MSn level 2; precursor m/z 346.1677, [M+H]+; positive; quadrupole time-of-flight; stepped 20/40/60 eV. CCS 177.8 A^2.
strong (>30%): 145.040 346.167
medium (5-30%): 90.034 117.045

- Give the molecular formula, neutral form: C20H19N5O
- Assign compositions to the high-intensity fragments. 145.040 C8H5N2O+; 117.045 C7H5N2+; 90.034 C6H4N+
- Anyone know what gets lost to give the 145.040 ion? C12H15N3
- Please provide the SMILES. N#Cc1ccccc1N1CCCN(C(=O)c2cccc3cn[nH]c23)CC1
